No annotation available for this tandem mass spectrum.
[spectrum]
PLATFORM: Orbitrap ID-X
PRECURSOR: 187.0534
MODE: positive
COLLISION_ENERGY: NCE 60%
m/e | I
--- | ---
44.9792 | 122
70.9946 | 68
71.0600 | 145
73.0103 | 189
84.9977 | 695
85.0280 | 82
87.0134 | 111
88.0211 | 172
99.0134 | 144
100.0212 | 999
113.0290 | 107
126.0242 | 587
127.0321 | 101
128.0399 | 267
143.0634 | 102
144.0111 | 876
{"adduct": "[M+H]+", "formula": "C7H10N2O2S", "groups": "carboxylic acid, aniline nitrogen, thiazole", "smiles": "Cc1nc(N(C)C)sc1C(=O)O"}
